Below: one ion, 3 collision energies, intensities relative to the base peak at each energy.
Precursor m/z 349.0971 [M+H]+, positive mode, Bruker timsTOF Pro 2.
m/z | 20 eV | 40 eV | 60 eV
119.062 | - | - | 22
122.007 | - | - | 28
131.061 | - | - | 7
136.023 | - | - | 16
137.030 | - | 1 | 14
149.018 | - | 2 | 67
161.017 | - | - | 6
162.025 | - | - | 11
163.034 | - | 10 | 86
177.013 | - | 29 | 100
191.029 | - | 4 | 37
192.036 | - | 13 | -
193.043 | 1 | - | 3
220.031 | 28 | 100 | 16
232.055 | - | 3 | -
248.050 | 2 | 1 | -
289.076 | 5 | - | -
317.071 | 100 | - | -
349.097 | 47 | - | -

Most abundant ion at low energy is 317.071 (C14H13N4O3S+); at high energy it is 177.013 (C8H5N2OS+).
Question: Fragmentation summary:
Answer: 317.071 C14H13N4O3S+, 220.031 C10H8N2O2S+, 192.036 C9H8N2OS+, 191.029 C9H7N2OS+, 177.013 C8H5N2OS+, 163.034 C8H7N2S+, 162.025 C8H6N2S+, 149.018 C7H5N2S+
Question: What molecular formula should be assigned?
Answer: C15H16N4O4S
Question: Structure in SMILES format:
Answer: COCc1nc(OC)c2c(C)c(C(=O)Nc3conc3C)sc2n1
